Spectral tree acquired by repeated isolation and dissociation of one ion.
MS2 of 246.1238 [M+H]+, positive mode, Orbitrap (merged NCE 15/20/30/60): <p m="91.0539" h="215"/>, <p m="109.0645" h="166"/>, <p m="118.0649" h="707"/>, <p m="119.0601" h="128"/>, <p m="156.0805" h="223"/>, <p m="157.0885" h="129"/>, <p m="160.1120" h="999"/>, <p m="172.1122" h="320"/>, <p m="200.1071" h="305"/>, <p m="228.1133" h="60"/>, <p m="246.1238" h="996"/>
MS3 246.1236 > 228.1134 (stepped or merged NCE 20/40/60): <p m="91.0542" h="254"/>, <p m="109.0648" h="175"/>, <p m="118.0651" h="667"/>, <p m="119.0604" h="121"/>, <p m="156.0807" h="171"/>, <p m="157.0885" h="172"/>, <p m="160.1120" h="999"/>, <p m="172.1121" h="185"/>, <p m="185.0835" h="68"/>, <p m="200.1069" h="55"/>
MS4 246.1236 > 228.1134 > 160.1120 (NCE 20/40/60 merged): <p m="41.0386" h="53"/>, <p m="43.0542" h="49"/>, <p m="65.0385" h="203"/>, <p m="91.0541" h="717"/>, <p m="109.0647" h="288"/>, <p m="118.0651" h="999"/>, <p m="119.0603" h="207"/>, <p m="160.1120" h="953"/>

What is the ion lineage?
C13H16N3O2+ -(H2O)-> C13H14N3O+
formula	C13H15N3O2
smiles	Cc1ccc(-n2nnc(C(=O)O)c2C(C)C)cc1
name	1-(4-methylphenyl)-5-(propan-2-yl)-1H-1,2,3-triazole-4-carboxylic acid
